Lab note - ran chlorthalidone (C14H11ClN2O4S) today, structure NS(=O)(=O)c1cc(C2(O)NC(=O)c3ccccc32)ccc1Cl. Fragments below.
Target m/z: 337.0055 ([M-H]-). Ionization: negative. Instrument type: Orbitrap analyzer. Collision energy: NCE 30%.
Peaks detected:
    (79.9807, 19)
    (126.0112, 6)
    (146.0243, 100)
    (153.9963, 6)
    (189.9729, 87)
    (256.0161, 3)
    (283.0173, 14)
    (318.9939, 10)
